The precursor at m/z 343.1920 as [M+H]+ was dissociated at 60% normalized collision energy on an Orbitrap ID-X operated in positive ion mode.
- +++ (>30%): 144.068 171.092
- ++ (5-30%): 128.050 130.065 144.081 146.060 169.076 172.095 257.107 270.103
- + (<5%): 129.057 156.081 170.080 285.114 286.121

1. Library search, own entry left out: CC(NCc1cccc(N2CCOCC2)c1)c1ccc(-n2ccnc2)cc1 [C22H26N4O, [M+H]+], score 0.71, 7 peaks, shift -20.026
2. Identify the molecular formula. C22H22N4
3. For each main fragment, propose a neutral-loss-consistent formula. 270.103 C18H12N3+, 171.092 C11H11N2+, 169.076 C11H9N2+, 144.068 C9H8N2+, 128.050 C9H6N+
4. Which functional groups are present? benzene ring; pyridine
5. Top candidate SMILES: CCn1c(=NN=c2ccc3ccccc3n2CC)ccc2ccccc21
